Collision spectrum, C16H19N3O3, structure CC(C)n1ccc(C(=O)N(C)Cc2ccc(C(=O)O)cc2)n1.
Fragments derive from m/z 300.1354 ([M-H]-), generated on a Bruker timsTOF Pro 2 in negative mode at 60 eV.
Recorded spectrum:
# strong
67.030 [C3H3N2-]; 93.045 [C5H5N2-]; 109.077 [C6H9N2-]
# medium
122.037 [C5H4N3O-]; 166.098 [C8H12N3O-]; 171.055
# weak
77.039 [C6H5-]; 116.050 [C8H6N-]
CCS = 185.3
